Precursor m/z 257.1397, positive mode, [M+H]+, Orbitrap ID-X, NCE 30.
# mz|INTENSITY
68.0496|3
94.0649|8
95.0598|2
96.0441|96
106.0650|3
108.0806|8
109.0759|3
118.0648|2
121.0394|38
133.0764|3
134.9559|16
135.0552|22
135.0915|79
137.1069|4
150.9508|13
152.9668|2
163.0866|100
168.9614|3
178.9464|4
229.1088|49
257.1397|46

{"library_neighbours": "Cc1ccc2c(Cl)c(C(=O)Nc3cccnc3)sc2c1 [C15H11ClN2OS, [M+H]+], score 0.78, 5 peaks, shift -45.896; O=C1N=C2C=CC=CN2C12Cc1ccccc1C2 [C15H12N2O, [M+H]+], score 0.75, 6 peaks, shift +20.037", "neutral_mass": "256.1324", "candidate_formulas": "C14H16N4O (0.0 ppm), C10H21FO6 (+0.8 ppm), C6H18ClFN8 (-1.1 ppm); 5 CHNOPSFCl formulas within 5 ppm", "formula": "C14H16N4O", "precursor_ion": "C14H17N4O+", "fragments": "229.1088 C12H13N4O+, 163.0866 C9H11N2O+, 135.0915 C8H11N2+, 135.0552 C7H7N2O+, 121.0394 C6H5N2O+", "neutral_losses": "C2H4 (ethylene) to 229.1088", "smiles": "Cn1ncc(C2CCC2)c1C(=O)Nc1ccncc1", "name": "4-cyclobutyl-1-methyl-N-(pyridin-4-yl)-1H-pyrazole-5-carboxamide"}
